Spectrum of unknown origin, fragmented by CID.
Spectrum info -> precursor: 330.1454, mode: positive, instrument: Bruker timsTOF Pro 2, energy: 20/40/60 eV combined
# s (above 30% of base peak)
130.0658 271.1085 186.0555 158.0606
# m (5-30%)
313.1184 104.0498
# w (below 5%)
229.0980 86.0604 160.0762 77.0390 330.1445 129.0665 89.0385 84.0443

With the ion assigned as [M+H]+, the free molecule has mass 330.1454 - 1.0073 = 329.1381.
Within 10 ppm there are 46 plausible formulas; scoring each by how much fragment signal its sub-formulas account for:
C10H19N9O2S -0.4 ppm, 75%
C17H19N3O4 +1.7 ppm, 100%
C15H21F2N3OS +2.4 ppm, 83%
C11H20N7O3P +4.9 ppm, 85%
C10H16FN9O3 +6.4 ppm, 100%
Equal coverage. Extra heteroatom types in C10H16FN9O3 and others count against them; C17H19N3O4 stands (+1.7 ppm, RDBE 10).
Assigned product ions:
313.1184 C17H17N2O4+, loss of ammonia (H3N)
271.1085 C15H15N2O3+, loss of C2H5NO
229.0980 C13H13N2O2+, loss of C4H7NO2
186.0555 C11H8NO2+, loss of C6H12N2O2
158.0606 C10H8NO+, loss of C7H12N2O3
130.0658 C9H8N+, loss of C8H12N2O4
86.0604 C4H8NO+, loss of C13H12N2O3
Suggested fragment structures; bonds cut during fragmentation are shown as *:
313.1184 *C(=O)CC1COCCN1C(=O)c1oc(-c2ccccc2)nc1C
271.1085 *C1COCCN1C(=O)c1oc(-c2ccccc2)nc1C
229.0980 *CCN(*)C(=O)c1oc(-c2ccccc2)nc1C
186.0555 *C(=O)c1oc(-c2ccccc2)nc1C
Match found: C17H19N3O4 / Cc1nc(-c2ccccc2)oc1C(=O)N1CCOCC1CC(N)=O
